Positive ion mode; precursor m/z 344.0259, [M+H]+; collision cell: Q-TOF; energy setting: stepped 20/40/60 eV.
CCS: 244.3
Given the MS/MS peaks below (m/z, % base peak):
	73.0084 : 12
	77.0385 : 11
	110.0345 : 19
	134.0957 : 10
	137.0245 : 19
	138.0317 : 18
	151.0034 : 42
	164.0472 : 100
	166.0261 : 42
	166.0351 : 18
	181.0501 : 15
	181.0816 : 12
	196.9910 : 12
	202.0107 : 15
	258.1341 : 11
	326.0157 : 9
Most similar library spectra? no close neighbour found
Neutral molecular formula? C13H13NO6S2
Main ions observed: 77.0385 C6H5+
Enter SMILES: COc1cc(S(=O)(=O)Nc2ccsc2)cc(C(=O)O)c1OC
